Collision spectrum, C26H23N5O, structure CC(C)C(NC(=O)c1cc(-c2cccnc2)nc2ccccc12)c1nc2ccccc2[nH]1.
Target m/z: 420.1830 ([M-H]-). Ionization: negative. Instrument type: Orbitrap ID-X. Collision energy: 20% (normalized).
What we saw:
strong (>30%): 420.1805 [C26H22N5O-]
medium (5-30%): 171.0914 [C11H11N2-] 214.0968 [C12H12N3O-] 248.0810 [C15H10N3O-]
weak (<5%): 41.9979 [CNO-] 189.1017
